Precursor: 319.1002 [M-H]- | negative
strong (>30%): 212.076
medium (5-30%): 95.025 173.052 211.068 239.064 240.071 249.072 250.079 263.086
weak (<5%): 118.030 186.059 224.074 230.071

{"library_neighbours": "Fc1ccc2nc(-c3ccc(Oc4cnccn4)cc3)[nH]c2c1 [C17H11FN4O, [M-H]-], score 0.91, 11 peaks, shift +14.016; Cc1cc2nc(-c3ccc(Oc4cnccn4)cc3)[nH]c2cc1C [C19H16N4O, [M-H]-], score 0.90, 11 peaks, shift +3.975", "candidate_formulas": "C18H13FN4O (+0.4 ppm), C10H17FN6O3S (+2.5 ppm), C7H16ClF3N8O (-4.0 ppm), C13H22ClN2O3P (+5.7 ppm); 59 CHNOPSFCl formulas within 10 ppm", "formula": "C18H13FN4O", "fragments": "240.071 C14H9FN2O-; 239.064 C14H8FN2O-; 212.076 C13H9FN2-; 211.068 C13H8FN2-; 95.025 C4H3N2O-", "smiles": "Cc1cc(F)c2[nH]c(-c3ccc(Oc4cnccn4)cc3)nc2c1", "instrument": "Bruker timsTOF Pro 2", "collision_energy": "60 eV", "ccs": "180.2"}
